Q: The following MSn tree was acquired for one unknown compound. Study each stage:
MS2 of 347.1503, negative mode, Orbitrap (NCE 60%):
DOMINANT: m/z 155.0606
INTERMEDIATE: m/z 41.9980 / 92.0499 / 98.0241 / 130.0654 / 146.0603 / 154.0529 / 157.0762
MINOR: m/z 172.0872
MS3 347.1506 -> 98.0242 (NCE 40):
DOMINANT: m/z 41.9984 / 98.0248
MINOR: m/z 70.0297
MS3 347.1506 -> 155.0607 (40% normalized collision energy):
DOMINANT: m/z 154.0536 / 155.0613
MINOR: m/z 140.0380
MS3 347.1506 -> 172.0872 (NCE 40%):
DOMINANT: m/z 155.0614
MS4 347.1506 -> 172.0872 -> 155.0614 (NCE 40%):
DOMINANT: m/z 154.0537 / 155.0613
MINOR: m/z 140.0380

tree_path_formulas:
C20H19N4O2- -(C16H15N3)-> C4H4NO2-
C20H19N4O2- -(C10H12N2O2)-> C10H7N2-
C20H19N4O2- -(C10H9NO2)-> C10H10N3- -(H3N)-> C10H7N2-
{"adduct": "[M-H]-", "formula": "C20H20N4O2", "name": "4-{2-[(2-methyl-1H-indol-3-yl)methylene]hydrazino}-4-oxo-N-phenylbutanamide", "smiles": "Cc1[nH]c2ccccc2c1C=NNC(=O)CCC(=O)Nc1ccccc1"}
